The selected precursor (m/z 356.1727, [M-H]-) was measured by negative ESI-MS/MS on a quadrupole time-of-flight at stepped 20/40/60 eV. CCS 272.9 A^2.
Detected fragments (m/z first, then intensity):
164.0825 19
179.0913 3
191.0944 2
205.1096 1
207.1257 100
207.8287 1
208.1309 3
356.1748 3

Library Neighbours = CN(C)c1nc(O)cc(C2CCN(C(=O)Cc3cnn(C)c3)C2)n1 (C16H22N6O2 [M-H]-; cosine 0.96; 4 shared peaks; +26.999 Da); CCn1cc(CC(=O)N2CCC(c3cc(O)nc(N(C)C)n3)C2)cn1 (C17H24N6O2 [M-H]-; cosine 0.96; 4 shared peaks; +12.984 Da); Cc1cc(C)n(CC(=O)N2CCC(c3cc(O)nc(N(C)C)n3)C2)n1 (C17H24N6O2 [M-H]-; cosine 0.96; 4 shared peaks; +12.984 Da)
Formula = C18H23N5O3
Smiles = COc1cc(CC(=O)N2CCC(c3cc(O)nc(N(C)C)n3)C2)ccn1
Name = 1-{3-[2-(dimethylamino)-6-hydroxypyrimidin-4-yl]pyrrolidin-1-yl}-2-(2-methoxypyridin-4-yl)ethan-1-one
